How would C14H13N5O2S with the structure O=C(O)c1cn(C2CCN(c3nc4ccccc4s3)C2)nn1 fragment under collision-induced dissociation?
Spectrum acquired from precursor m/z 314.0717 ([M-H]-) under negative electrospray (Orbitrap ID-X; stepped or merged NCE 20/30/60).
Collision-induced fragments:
[149.0177 100]
[148.0095 75]
[134.0062 67]
[163.0328 64]
[270.0829 41]
[57.9752 29]
[214.0435 23]
